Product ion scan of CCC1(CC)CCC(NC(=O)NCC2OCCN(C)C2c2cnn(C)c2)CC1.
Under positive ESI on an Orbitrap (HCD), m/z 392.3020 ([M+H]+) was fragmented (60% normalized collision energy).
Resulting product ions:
{"mass": [56.0492,58.0649,95.0600,109.0756,112.0753,121.0756,125.0706,137.0705], "abundance": [0.15,1.00,0.60,0.60,0.20,0.20,0.34,0.09], "ion": ["C3H6N+","C3H8N+","C5H7N2+","C6H9N2+","C6H10NO+","C7H9N2+","C6H9N2O+","C7H9N2O+"]}
